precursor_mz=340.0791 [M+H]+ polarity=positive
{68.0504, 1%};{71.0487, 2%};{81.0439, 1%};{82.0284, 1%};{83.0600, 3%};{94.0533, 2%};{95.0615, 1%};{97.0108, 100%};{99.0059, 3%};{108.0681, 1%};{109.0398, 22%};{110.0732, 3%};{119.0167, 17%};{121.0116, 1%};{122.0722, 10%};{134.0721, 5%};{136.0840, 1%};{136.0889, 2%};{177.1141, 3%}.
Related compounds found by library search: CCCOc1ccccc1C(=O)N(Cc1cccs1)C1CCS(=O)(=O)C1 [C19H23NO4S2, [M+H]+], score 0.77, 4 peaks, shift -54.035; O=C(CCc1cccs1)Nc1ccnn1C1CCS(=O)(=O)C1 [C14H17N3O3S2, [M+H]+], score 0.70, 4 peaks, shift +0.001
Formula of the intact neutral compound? C14H17N3O3S2
Proposed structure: C1C(n2ncc(C(=O)NCc3ccsc3)c2C)CCS1(=O)=O
Give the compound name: 1-(1,1-dioxo-1lambda6-thiolan-3-yl)-5-methyl-N-[(thiophen-3-yl)methyl]-1H-pyrazole-4-carboxamide
Which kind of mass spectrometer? Bruker timsTOF Pro 2
Collision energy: 60 eV
Collision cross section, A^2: 185.4
